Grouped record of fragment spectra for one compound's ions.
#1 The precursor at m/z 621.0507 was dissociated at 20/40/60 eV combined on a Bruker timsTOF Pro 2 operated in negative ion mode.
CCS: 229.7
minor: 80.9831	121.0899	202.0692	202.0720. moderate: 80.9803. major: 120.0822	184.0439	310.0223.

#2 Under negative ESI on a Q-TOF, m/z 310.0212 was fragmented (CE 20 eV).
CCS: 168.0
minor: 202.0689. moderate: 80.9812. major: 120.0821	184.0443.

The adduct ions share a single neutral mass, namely 311.0290 from 621.0507 as [2M-H]-; 311.0285 from 310.0212 as [M-H]-.
Formula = C13H13NO4S2
Fragments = from the [M-H]- precursor, 184.0443 C8H10NO2S-, 120.0821 C8H10N-, 80.9812 C4HS-
Smiles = Cc1cccc(N(C)S(=O)(=O)c2cc(C(=O)O)cs2)c1
